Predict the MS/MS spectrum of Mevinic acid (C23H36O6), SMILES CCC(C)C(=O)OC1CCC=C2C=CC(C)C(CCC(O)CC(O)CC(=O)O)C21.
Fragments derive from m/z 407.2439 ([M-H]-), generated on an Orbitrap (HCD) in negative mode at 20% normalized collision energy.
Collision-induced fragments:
dominant	59.0135	101.0606	305.1741	407.2416
intermediate	85.0292
